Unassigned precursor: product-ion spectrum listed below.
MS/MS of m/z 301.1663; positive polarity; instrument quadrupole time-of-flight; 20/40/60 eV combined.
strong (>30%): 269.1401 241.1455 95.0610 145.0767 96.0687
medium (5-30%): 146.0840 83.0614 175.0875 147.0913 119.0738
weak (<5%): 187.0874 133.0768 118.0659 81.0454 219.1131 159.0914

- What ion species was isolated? [M+H]+
- Proposed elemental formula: C16H20N4O2
- Output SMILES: COCN1C(=O)CCc2cc(NCc3cncn3C)ccc21
- Record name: 1-(methoxymethyl)-6-{[(1-methyl-1H-imidazol-5-yl)methyl]amino}-1,2,3,4-tetrahydroquinolin-2-one
